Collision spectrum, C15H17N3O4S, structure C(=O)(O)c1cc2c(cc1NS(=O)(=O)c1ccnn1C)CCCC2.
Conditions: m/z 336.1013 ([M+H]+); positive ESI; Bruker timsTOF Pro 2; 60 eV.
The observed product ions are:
Dominant at m/z 81.045 [C4H5N2+], 116.053, 117.063, 130.065 [C9H8N+], 144.081 [C10H10N+], 145.053 [C9H7NO+], 173.084 [C11H11NO+].
Intermediate at m/z 82.053 [C4H6N2+], 91.055 [C7H7+], 115.055 [C9H7+], 118.077 [C9H10+], 128.062 [C10H8+], 129.070 [C10H9+], 131.075, 143.076, 146.096 [C10H12N+], 172.076 [C11H10NO+], 183.078, 211.076, 238.098.
CCS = 176.5
